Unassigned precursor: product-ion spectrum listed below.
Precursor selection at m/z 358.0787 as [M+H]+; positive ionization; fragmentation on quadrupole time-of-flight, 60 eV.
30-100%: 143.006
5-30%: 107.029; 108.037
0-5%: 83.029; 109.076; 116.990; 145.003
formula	C15H17ClFN3O2S
smiles	Cn1cc(C2CS(=O)(=O)CCN2Cc2c(F)cccc2Cl)cn1
